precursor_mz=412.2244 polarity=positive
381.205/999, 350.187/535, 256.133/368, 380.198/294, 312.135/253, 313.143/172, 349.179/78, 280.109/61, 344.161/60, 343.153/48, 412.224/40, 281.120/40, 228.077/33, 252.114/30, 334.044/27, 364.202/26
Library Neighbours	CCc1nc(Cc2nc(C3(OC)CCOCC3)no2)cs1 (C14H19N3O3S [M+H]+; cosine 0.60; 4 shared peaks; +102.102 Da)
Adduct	[M+H]+
Candidate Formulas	C10H28F3N9O5 (+1.4 ppm), C16H29N9O2S (+1.5 ppm), C23H29N3O4 (+3.2 ppm), C15H31ClF5N5 (-4.1 ppm), C18H35F2N3OS2 (-4.5 ppm); 38 CHNOPSFCl formulas within 5 ppm
Formula	C23H29N3O4
Fragments	381.205 C22H27N3O3+, 380.198 C22H26N3O3+, 350.187 C21H24N3O2+, 312.135 C17H18N3O3+, 256.133 C16H18NO2+
Class	Indoles and derivatives / Pyridoindoles
Groups	lactam; methoxy; aniline nitrogen; benzene ring
Smiles	C=CC(C)(C)C12C=C(OC)C(=O)N3C(C(C)C)C(=O)NC31N(OC)c1ccccc12
Instrument	Orbitrap ID-X
Collision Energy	NCE 20
